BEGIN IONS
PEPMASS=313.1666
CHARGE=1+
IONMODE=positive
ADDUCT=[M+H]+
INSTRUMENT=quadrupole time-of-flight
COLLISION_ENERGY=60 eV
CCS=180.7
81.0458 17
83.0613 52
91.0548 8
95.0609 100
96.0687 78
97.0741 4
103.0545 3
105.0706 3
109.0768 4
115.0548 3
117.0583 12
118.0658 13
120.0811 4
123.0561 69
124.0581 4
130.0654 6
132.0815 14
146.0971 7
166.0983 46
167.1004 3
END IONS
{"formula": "C17H20N4O2", "smiles": "c12ccccc1N(C(=O)C(C)NC(=O)Cn1ccnc1C)CC2", "name": "N-[1-(2,3-dihydro-1H-indol-1-yl)-1-oxopropan-2-yl]-2-(2-methyl-1H-imidazol-1-yl)acetamide"}
